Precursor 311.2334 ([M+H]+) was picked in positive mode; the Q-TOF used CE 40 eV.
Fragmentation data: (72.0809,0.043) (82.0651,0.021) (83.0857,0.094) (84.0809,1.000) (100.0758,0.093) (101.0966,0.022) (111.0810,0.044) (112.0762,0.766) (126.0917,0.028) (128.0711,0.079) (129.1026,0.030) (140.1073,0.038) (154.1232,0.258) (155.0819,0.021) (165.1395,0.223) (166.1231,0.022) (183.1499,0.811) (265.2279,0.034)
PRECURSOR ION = C17H31N2O3+
FRAGMENTS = 183.1499 C10H19N2O+; 112.0762 C6H10NO+; 84.0809 C5H10N+
FORMULA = C17H30N2O3
RDBE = 4
GROUPS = amide, alcohol, piperidine
SMILES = CC(C)(CC)C(O)C(=O)N1CCCC(C(=O)NCC2CC2)C1
NAME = N-(cyclopropylmethyl)-1-(2-hydroxy-3,3-dimethylpentanoyl)piperidine-3-carboxamide
